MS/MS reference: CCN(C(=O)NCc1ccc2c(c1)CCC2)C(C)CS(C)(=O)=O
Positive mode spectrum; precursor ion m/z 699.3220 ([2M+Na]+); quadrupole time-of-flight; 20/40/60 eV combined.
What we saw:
129.1027[2] C6H13N2O+
131.0857[4] C10H11+
361.1558[100] C17H26N2NaO3S+
Collision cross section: 255.7
